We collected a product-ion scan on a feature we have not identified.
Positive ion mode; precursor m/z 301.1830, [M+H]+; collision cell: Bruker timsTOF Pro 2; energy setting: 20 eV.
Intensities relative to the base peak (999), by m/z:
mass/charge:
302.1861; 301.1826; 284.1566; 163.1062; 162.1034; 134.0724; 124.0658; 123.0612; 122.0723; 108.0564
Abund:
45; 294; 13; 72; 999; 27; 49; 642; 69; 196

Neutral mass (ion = [M+H]+): 301.1830 - 1.0073 = 300.1757 Da.
For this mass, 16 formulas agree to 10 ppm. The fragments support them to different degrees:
C14H22F2N4O -1.5 ppm, 95%
C17H21FN4 +2.3 ppm, 92%
C14H25FN4S -8.9 ppm, 91%
Candidate C17H21FN4 preferred (+2.3 ppm, RDBE 9); candidates such as C14H22F2N4O achieve the same coverage only with more heteroatom kinds.
Diagnostic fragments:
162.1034 C9H12N3+, loss of C8H10FN
123.0612 C8H8F+, loss of C9H14N4
122.0723 C6H8N3+, loss of C11H14FN
108.0564 C5H6N3+, loss of C12H16FN
Proposed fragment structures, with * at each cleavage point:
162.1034 *C1CCN(c2ncccn2)CC1
123.0612 *Cc1ccc(F)c(C)c1
All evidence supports C17H21FN4 with the connectivity c1cnc(N2CCC(NCc3ccc(F)c(C)c3)CC2)nc1.
